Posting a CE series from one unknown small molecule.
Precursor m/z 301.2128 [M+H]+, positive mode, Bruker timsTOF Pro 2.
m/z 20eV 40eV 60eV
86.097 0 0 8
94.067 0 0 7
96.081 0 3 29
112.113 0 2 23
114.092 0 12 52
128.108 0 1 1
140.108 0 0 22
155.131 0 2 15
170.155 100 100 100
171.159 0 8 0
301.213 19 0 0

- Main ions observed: 170.155 C10H20NO+; 155.131 C9H17NO+; 140.108 C8H14NO+; 114.092 C6H12NO+; 112.113 C7H14N+; 96.081 C6H10N+
- What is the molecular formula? C15H28N2O4
- Deduced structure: CC1CN(C(C(=O)N(C)CCC(=O)O)C(C)C)CC(C)O1
